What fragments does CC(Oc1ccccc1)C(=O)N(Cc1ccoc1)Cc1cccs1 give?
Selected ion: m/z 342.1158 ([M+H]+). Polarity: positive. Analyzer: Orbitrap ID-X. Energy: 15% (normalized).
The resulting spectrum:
strong (>30%): 97.0105 110.0599 177.0368
medium (5-30%): 56.0494 81.0334 121.0647 162.0912 190.0861 258.1123 342.1154
weak (<5%): 124.0756 149.0418 150.0912 178.0862 194.0631 230.1174
